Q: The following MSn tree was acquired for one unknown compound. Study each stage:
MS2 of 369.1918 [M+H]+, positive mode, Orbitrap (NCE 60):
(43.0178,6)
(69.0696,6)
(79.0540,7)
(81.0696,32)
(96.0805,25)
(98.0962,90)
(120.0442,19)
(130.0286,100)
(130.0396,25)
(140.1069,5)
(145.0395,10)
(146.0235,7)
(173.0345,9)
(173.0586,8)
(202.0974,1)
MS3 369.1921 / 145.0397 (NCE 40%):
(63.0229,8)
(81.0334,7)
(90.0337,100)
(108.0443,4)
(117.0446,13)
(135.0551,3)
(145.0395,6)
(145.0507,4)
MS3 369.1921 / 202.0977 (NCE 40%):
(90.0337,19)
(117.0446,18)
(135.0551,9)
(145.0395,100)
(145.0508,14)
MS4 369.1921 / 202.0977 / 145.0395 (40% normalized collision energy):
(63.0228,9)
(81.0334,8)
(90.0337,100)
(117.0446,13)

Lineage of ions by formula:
C20H25N4O3+, minus C12H20N2O2 gives C8H5N2O+
C20H25N4O3+, minus C9H13NO2 gives C11H12N3O+, minus C3H7N gives C8H5N2O+
1. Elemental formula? C20H24N4O3
2. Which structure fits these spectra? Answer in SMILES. CC(=O)NC(c1nc(-c2ccc(C(=O)NC3CC3)cc2)no1)C1CCCC1
